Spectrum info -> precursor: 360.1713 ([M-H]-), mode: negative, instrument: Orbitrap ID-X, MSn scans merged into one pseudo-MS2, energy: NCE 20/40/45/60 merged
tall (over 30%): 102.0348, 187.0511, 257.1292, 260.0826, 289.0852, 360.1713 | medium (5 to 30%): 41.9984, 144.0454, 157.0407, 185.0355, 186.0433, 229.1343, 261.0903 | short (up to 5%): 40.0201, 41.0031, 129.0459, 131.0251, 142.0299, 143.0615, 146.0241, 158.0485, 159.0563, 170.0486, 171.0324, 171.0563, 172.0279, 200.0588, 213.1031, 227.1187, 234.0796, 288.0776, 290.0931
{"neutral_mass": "361.1790", "precursor_ion": "C22H22N3O2-", "diagnostic_ions": "41.9984 = cyanate", "formula": "C22H23N3O2", "smiles": "c1(C(=O)Nc2ccc3c(c2)CCC(=O)N3CCC(C)C)ccc(C#N)cc1"}
